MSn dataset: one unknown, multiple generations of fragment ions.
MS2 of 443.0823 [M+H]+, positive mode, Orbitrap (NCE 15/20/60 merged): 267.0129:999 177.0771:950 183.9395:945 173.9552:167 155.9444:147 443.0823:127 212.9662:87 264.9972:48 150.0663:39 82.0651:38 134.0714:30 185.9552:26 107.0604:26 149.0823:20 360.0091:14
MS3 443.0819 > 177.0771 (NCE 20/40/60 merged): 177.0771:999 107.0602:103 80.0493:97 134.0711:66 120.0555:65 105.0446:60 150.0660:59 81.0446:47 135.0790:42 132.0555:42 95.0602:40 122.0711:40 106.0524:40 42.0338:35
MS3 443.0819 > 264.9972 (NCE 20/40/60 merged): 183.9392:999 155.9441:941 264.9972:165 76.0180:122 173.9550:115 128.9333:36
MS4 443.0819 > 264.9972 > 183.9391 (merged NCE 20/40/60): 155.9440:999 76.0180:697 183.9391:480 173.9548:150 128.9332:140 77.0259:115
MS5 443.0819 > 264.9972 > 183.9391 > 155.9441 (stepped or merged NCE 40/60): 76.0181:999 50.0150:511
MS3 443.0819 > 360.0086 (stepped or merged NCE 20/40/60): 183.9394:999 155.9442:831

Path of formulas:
C19H20BrN6O2+ -(C11H11BrN2O)-> C8H9N4O+
C19H20BrN6O2+ -(C8H10N4O)-> C11H10BrN2O+ -(C5H7N)-> C6H3BrNO+ -(CO)-> C5H3BrN+
Give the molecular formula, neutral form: C19H19BrN6O2. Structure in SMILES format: n1cc(-c2cnn(C)c2)cnc1OC1CCN(C(=O)c2cncc(Br)c2)CC1.
